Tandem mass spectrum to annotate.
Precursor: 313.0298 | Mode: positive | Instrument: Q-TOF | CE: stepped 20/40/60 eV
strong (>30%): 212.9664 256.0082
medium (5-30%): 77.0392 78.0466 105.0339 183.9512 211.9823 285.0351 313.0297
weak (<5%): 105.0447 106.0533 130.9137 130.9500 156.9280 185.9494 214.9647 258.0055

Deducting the [M+H]+ adduct from the precursor gives 313.0298 - 1.0073 = 312.0225 Da.
The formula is C11H13BrN4O2 (+1.1 ppm, RDBE 7).
Interpretation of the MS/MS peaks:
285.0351 C10H14BrN4O+, loss of carbon monoxide (CO)
256.0082 C9H11BrN3O+, loss of C2H3NO
212.9664 C7H6BrN2O+, loss of C4H8N2O
211.9823 C7H7BrN3+, loss of C4H7NO2
183.9512 C5H3BrN3+, loss of C6H11NO2
105.0447 C6H5N2+, loss of C5H9BrN2O2
The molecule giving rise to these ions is O=C1CN(C(=O)c2[nH]nc(C3CC3)c2Br)CCN1 (C11H13BrN4O2).
